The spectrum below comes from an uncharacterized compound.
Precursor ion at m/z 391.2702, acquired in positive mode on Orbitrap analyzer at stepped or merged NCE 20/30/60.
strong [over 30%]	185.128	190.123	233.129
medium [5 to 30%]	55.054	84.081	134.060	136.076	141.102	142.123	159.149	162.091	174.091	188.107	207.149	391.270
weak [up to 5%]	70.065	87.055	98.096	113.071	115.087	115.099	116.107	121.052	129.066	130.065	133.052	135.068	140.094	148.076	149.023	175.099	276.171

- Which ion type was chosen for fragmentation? [M+H]+
- What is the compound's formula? C21H34N4O3
- What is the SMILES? COc1ccccc1N1CCC(NC(=O)NCCN2CCOC(C)(C)C2)CC1
